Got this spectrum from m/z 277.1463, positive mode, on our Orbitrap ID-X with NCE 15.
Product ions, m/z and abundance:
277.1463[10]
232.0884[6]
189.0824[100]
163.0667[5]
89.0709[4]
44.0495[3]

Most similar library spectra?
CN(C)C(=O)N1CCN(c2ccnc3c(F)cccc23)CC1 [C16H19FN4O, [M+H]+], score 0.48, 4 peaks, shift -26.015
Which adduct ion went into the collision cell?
[M+H]+
Top-ranked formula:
C14H17FN4O
What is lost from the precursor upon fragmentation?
C2H7N (dimethylamine or ethylamine) to 232.0884
Sum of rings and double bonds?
8
Can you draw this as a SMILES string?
CCNC(=O)NC(C)c1ccc(-n2cccn2)c(F)c1
